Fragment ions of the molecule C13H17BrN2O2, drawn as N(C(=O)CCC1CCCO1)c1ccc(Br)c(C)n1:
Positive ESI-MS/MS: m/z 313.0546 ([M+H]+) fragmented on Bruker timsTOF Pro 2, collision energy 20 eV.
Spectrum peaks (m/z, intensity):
s (above 30% of base peak): 313.0550 [C13H18BrN2O2+]	127.0761 [C7H11O2+]. m (5-30%): 186.9874 [C6H8BrN2+]	85.0298 [C4H5O2+]. w (below 5%): 109.0657 [C7H9O+]	81.0712 [C6H9+].
CCS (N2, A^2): 160.7
